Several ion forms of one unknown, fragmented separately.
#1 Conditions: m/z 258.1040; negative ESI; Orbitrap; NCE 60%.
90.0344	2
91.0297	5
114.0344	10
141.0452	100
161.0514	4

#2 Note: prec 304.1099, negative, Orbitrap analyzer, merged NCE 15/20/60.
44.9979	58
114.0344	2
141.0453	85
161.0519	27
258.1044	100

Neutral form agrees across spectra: 259.1113 from 258.1040 as [M-H]-; 259.1117 from 304.1099 as [M+HCOO]-.
1. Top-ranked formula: C14H14FN3O
2. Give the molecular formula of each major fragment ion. from the [M-H]- precursor, 161.0514 C9H6FN2-, 141.0452 C9H5N2-
3. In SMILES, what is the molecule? O=C(NCC1CC1)c1cc(-c2ccn[nH]2)ccc1F
